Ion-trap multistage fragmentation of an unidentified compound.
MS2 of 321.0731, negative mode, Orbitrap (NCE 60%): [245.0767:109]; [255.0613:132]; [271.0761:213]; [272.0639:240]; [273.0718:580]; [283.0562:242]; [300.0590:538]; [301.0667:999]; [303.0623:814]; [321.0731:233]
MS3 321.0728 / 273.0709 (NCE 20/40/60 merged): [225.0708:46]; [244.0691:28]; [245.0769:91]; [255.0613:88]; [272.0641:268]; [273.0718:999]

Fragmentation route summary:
C20H11F2O2-, minus CHFO gives C19H10FO-
adduct: [M-H]-
formula: C20H12F2O2
name: (S)-3,3'-Difluoro-[1,1'-binaphthalene]-2,2'-diol
smiles: c1c(F)c(O)c(-c2c(O)c(F)cc3ccccc23)c2ccccc12
